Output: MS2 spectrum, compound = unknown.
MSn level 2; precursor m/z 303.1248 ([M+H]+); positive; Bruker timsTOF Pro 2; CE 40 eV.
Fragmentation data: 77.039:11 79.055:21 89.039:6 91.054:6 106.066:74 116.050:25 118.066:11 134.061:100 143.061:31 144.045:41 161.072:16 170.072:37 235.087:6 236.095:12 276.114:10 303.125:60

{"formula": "C18H14N4O", "smiles": "Cc1cccc2c(Oc3ccc(-n4cccn4)cc3)ncnc12", "name": "8-methyl-4-[4-(1H-pyrazol-1-yl)phenoxy]quinazoline"}
